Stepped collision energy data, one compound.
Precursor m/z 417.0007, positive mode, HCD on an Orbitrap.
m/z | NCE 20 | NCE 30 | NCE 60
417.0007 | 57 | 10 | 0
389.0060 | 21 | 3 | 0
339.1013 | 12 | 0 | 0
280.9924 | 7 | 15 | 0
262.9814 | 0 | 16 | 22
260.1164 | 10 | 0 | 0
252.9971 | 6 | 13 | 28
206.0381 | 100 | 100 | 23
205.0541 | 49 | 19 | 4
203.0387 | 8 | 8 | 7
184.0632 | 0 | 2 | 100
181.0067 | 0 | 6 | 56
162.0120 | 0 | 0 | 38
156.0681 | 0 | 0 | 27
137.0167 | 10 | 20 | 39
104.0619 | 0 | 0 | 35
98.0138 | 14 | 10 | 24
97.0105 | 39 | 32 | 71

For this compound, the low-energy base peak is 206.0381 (C9H8N3OS+) and the high-energy base peak is 184.0632 (C11H8N2O+).
{"adduct": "[M+H]+", "fragments": "389.0060 C16H14BrN4OS+, 280.9924 C11H10BrN2O2+, 262.9814 C11H8BrN2O+, 252.9971 C10H10BrN2O+, 206.0381 C9H8N3OS+, 205.0541 C9H9N4S+, 184.0632 C11H8N2O+, 162.0120 C7H4N3S+", "formula": "C17H13BrN4O2S", "smiles": "O=C1NCCN(C(=O)c2nc3cccnc3s2)C1c1cccc(Br)c1"}
